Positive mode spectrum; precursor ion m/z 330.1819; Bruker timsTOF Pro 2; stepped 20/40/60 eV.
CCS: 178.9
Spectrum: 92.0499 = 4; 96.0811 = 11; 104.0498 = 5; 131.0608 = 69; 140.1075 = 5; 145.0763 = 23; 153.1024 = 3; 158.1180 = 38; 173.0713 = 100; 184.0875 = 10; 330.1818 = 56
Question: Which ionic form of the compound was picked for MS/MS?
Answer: [M+H]+
Question: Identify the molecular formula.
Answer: C18H23N3O3
Question: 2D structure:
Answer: O=C(O)CCC1CCCN(C(=O)CCc2nc3ccccc3[nH]2)C1
Question: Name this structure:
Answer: 3-{1-[3-(1H-1,3-benzodiazol-2-yl)propanoyl]piperidin-3-yl}propanoic acid
